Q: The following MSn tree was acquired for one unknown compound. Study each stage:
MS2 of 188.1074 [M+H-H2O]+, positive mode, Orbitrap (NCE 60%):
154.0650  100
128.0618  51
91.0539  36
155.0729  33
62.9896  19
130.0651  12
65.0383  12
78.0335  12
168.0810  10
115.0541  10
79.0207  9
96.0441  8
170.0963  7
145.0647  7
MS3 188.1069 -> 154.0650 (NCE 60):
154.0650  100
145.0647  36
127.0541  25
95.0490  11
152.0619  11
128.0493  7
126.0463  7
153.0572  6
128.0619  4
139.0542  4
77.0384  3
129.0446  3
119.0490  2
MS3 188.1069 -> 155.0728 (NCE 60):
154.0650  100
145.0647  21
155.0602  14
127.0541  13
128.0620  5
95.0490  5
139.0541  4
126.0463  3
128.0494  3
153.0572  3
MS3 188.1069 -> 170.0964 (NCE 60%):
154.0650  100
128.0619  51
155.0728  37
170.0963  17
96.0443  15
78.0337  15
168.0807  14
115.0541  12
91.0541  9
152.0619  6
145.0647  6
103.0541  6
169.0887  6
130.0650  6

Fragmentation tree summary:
C12H14NO+ -(CH6O)-> C11H8N+
C12H14NO+ -(CH5O)-> C11H9N+
C12H14NO+ -(H2O)-> C12H12N+
1. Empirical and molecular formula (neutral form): C12H15NO2
2. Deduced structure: Cc1ccc(N2CCCC2)c(C(=O)O)c1
